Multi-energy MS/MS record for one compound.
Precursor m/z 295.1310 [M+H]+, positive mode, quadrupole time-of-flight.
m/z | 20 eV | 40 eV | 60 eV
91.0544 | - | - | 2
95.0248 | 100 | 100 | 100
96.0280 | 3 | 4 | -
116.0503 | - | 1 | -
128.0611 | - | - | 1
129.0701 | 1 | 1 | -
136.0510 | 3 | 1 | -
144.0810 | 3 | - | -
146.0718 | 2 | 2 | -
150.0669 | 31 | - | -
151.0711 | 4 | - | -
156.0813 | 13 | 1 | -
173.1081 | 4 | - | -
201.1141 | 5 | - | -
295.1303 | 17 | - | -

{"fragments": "150.0669 C7H8N3O+, 95.0248 C4H3N2O+", "formula": "C15H14N6O", "smiles": "O=C(c1cc[nH]n1)N1CC(n2cc(-c3ccccc3)nn2)C1"}
